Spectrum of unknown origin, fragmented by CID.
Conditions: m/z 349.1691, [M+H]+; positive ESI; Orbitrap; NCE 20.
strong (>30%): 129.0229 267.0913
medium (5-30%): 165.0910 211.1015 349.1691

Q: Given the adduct [M+H]+, what is the neutral mass? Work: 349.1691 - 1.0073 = 348.1618 Da.
Elemental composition C17H24N4O2S (-0.5 ppm, RDBE 8), picked from 26 formulas within 5 ppm.
Peak-by-peak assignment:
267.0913 C11H15N4O2S+, loss of C6H10
211.1015 C9H15N4S+, loss of C8H10O2
165.0910 C10H13O2+, loss of C7H12N4S
129.0229 C3H5N4S+, loss of C14H20O2
Candidate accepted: CCOc1ccc(OCCSc2nnnn2C2CCCCC2)cc1, C17H24N4O2S.
